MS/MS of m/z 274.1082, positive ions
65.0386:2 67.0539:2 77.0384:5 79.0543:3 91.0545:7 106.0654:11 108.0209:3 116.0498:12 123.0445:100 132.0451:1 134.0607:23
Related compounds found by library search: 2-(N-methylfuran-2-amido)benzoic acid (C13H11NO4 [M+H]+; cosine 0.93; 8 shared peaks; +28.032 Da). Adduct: [M+H]+. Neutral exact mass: 273.1001. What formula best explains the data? C15H15NO4. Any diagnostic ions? 77.0384 = phenyl. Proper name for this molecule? 2-(N-methyl-5-ethylfuran-2-amido)benzoic acid. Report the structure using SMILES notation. c1(N(C)C(=O)c2ccc(CC)o2)ccccc1C(=O)O. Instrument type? Bruker timsTOF Pro 2. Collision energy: 40 eV. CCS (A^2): 157.6.
